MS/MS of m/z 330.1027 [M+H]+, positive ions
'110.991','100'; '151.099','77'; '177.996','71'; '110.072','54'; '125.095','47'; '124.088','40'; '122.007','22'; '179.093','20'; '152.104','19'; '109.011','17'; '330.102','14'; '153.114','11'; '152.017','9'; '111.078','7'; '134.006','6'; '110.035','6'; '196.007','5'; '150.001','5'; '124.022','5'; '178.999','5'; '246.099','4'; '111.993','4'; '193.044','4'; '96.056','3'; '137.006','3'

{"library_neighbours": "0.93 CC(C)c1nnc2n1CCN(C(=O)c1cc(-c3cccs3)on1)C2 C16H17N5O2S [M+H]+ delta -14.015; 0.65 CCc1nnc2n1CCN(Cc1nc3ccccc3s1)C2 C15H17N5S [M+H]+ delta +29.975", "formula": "C15H15N5O2S", "fragments": "179.093 C8H11N4O+; 177.996 C8H4NO2S+; 153.114 C7H13N4+; 152.017 C7H6NOS+; 151.099 C7H11N4+; 124.088 C6H10N3+; 122.007 C6H4NS+; 110.072 C5H8N3+", "groups": "amide; thiophene", "smiles": "CCc1nnc2n1CCN(C(=O)c1cc(-c3cccs3)on1)C2", "instrument": "Bruker timsTOF Pro 2", "collision_energy": "40 eV", "ccs": "182.7"}
